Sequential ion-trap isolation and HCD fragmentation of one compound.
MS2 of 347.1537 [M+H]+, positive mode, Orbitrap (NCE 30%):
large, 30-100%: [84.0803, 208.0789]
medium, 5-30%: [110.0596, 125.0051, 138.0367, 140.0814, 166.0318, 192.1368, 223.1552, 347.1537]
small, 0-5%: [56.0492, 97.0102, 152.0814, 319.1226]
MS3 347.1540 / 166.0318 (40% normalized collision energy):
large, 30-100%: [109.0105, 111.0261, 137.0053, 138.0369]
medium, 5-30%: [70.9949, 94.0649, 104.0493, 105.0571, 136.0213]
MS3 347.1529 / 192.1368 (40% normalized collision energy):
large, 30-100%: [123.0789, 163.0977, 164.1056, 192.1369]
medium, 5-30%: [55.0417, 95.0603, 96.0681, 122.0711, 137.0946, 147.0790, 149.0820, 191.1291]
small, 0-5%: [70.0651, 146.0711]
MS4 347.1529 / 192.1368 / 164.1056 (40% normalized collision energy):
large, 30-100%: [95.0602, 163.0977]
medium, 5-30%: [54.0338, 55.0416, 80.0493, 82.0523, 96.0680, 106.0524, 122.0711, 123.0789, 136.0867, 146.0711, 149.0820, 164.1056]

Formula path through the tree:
C17H23N4O2S+, minus C9H15N3O gives C8H8NOS+
C17H23N4O2S+, minus C7H7O2S gives C10H16N4+, minus C2H4 gives C8H12N4+
Q: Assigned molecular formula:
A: C17H22N4O2S
Q: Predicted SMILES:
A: CCOc1nccnc1NC1CCN(C(=O)Cc2cccs2)CC1
Q: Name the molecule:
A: 1-{4-[(3-ETHOXYPYRAZIN-2-YL)AMINO]PIPERIDIN-1-YL}-2-(THIOPHEN-2-YL)ETHAN-1-ONE
